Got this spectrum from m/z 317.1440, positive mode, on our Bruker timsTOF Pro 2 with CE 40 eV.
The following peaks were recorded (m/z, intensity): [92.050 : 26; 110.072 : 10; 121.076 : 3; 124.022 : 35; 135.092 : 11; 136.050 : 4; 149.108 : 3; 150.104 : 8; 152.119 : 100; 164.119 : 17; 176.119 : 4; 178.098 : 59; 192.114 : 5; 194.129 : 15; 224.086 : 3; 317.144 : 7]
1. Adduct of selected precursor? [M+H]+
2. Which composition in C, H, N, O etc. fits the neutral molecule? C16H20N4OS
3. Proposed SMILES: Cn1nc2c(c1NC(=O)CSCc1cccnc1)CCCC2
